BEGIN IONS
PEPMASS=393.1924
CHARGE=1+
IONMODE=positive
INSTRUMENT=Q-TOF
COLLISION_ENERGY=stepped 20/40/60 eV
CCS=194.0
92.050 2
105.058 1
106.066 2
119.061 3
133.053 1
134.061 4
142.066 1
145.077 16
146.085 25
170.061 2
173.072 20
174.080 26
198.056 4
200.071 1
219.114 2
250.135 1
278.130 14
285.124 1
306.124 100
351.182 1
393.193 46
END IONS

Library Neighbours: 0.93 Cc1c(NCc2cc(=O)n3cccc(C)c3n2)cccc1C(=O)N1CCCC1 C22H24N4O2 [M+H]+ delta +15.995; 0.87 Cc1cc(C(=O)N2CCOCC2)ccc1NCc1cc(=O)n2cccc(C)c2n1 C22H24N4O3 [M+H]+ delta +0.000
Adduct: [M+H]+
Formula: C22H24N4O3
Fragments: 306.124 C18H16N3O2+, 278.130 C17H16N3O+, 198.056 C12H8NO2+, 174.080 C10H10N2O+, 173.072 C10H9N2O+, 146.085 C9H10N2+, 145.077 C9H9N2+, 134.061 C8H8NO+
Smiles: Cc1c(NCc2cc(=O)n3cccc(C)c3n2)cccc1C(=O)N1CCOCC1
